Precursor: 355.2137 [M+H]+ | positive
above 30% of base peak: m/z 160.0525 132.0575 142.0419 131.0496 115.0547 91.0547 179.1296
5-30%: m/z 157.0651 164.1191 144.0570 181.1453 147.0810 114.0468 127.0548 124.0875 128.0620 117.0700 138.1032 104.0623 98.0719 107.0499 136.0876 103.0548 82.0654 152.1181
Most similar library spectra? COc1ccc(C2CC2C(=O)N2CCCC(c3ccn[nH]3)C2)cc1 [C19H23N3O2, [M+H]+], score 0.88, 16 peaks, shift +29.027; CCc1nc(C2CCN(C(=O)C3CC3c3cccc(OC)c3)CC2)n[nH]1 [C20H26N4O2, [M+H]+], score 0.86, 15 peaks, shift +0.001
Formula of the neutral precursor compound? C20H26N4O2
Which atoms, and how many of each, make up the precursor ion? C20H27N4O2+
Which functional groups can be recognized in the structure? amide, methoxy, benzene ring, piperidine
Compound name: rac-4-(5-ethyl-1H-1,2,4-triazol-3-yl)-1-[(1R,2R)-2-(4-methoxyphenyl)cyclopropanecarbonyl]piperidine
Annotated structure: C1CN(C(=O)C2CC2c2ccc(OC)cc2)CCC1c1n[nH]c(CC)n1
MS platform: Bruker timsTOF Pro 2
CE: 60 eV
Collision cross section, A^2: 190.4
